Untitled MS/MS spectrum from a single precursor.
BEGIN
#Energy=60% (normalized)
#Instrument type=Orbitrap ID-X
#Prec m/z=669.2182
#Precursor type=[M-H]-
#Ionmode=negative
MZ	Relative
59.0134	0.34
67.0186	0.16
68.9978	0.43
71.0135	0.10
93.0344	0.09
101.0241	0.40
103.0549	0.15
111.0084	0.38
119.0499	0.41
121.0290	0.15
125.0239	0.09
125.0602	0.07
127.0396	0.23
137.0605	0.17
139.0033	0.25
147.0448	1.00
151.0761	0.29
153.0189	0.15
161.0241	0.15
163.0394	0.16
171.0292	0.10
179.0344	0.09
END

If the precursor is [M-H]-, then M = 669.2182 + 1.0073 = 670.2255 Da.
571 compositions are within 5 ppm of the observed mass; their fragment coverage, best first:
C26H42N2O16S 0.0 ppm, 100%
C29H39ClN4O12 +0.3 ppm, 100%
C40H40Cl2O5 +0.3 ppm, 100%
C34H38O14 -1.0 ppm, 100%
Candidate C34H38O14 preferred (-1.0 ppm, RDBE 16); candidates such as C40H40Cl2O5 achieve the same coverage only with more heteroatom kinds.
Key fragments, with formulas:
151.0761 C9H11O2-, loss of C25H26O12
147.0448 C9H7O2-, loss of C25H30O12
139.0033 C6H3O4-, loss of C28H34O10
127.0396 C6H7O3-, loss of C28H30O11
119.0499 C8H7O-, loss of C26H30O13
111.0084 C5H3O3-, loss of C29H34O11
101.0241 C4H5O3-, loss of C30H32O11
68.9978 C3HO2-, loss of C31H36O12
59.0134 C2H3O2-, loss of C32H34O12; acetate or sugar cross-ring ion
Substructure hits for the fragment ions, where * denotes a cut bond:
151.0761 *C(=O)OCCc1ccc(*)cc1
147.0448 *OC(=O)C=Cc1ccccc1
119.0499 *CCc1ccc(O)cc1
101.0241 *OC=C(*)C(=O)OC
Our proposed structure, C1(O)C(O)C(CO)OC(OC2OC=C(C(=O)OC)C(CC(=O)OCCc3ccc(O)cc3)C2=CCOC(=O)C=Cc2ccccc2)C1O, matches the formula C34H38O14.
